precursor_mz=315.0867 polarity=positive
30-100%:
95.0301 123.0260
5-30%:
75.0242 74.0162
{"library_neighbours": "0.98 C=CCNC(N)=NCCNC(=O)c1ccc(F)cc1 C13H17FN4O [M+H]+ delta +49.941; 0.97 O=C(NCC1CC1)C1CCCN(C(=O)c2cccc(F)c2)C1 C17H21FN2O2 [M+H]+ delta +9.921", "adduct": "[M+H]+", "candidate_formulas": "C13H11ClN8 (-0.3 ppm), C9H16ClFN4O5 (+0.3 ppm), C13H10F4N4O (+1.1 ppm); 71 CHNOPSFCl formulas within 10 ppm", "formula": "C13H10F4N4O", "fragments": "123.0260 C7H4FO+", "smiles": "Fc1ccc(C(=O)N2CCn3c(nnc3C(F)(F)F)C2)cc1", "name": "7-(4-fluorobenzoyl)-3-(trifluoromethyl)-5H,6H,7H,8H-[1,2,4]triazolo[4,3-a]pyrazine", "instrument": "Bruker timsTOF Pro 2", "collision_energy": "60 eV", "ccs": "164.8"}
